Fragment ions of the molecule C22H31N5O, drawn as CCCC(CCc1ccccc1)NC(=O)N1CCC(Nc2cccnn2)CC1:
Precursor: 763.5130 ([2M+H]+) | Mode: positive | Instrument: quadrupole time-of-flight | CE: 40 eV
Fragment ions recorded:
179.1293	11	C9H15N4+
205.1094	5	C10H13N4O+
382.2603	100	C22H32N5O+
CCS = 275.8
